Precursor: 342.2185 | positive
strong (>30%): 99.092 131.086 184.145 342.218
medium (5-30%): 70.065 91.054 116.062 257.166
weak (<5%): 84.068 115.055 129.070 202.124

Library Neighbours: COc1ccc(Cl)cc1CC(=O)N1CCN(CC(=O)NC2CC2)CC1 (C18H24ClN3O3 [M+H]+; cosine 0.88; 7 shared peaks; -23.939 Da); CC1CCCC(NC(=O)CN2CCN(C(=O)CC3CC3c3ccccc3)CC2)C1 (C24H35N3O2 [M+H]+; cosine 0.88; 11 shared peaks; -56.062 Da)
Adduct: [M+H]+
Formula: C20H27N3O2
Precursor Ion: C20H28N3O2+
Fragments: 184.145 C9H18N3O+; 131.086 C10H11+; 99.092 C5H11N2+
Smiles: O=C(CN1CCN(C(=O)Cc2ccc3c(c2)CCC3)CC1)NC1CC1
Instrument: Bruker timsTOF Pro 2
Collision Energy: stepped 20/40/60 eV
Ccs: 189.2
